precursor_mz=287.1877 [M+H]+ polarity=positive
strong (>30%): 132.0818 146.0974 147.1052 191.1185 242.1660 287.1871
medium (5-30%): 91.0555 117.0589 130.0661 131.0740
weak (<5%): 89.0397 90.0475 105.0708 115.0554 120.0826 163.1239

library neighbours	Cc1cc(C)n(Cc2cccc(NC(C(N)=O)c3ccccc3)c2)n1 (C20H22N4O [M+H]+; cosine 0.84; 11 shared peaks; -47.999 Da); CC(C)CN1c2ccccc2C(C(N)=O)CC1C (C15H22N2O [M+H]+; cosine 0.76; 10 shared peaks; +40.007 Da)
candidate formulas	C13H23FN4O2 (-0.3 ppm), C14H27N2O2P (-2.1 ppm), C16H22N4O (+3.7 ppm), C10H24F2N4O3 (-4.3 ppm), C9H19FN10 (+9.1 ppm); 11 CHNOPSFCl formulas within 10 ppm
formula	C16H22N4O
precursor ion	C16H23N4O+
fragments	191.1185 C11H15N2O+; 147.1052 C10H13N+; 146.0974 C10H12N+
diagnostic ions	91.0555 = benzyl/tropylium
smiles	CCC(Nc1cccc(Cn2nc(C)cc2C)c1)C(N)=O
instrument	Bruker timsTOF Pro 2
collision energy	20/40/60 eV combined
